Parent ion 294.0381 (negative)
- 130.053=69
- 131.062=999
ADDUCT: [M-H]-
NEUTRAL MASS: 295.0449
FORMULA: C12H13N3O2S2
SMILES: C(Sc1nnc(Nc2cccc(C)c2)s1)C(=O)OC
INSTRUMENT: Bruker timsTOF Pro 2
COLLISION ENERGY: 60 eV
CCS: 169.9
